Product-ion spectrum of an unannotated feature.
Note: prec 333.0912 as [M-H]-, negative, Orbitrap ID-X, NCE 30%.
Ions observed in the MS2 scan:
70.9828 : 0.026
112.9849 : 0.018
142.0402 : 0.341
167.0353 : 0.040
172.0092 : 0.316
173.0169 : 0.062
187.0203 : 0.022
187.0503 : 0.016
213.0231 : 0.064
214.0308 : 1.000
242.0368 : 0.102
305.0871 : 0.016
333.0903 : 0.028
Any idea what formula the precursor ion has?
C17H13N6S-
Deduce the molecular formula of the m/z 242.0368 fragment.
C10H6N6S-
Which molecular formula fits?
C17H14N6S
Total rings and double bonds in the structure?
14
Groups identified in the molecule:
aniline nitrogen, benzene ring, thiazole
Structure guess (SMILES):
c1ccc(CNc2nc(-c3cccc(-n4cnnn4)c3)cs2)cc1
